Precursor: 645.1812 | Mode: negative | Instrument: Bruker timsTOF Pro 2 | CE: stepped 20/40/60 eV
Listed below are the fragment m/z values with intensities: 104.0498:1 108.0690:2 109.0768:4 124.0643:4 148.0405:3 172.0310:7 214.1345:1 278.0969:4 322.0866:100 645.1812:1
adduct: [2M-H]-
neutral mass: 323.0940
formula: C14H17N3O4S
groups: carboxylic acid; aniline nitrogen; sulfonamide; benzene ring; imidazole
smiles: Cc1ccc(NS(=O)(=O)c2c[nH]c(C(C)C)n2)cc1C(=O)O
